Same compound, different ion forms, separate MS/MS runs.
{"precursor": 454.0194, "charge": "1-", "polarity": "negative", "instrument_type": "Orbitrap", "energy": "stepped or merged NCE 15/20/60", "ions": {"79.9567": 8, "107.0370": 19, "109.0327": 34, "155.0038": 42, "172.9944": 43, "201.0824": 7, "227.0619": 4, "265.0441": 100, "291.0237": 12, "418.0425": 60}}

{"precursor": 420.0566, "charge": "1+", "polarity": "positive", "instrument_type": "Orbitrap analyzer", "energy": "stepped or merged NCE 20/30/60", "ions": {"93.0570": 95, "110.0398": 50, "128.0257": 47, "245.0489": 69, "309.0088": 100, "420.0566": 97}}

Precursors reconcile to 419.0500 from 454.0194 as [M+Cl]-, 419.0493 from 420.0566 as [M+H]+.
{"formula": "C19H15ClFN3O3S", "fragments": "from the [M+Cl]- precursor, 418.0425 C19H14ClFN3O3S-, 79.9567 O3S-", "smiles": "O=C(Nc1ccc(Cl)cc1)Nc1ccc(S(=O)(=O)Nc2ccc(F)cc2)cc1"}
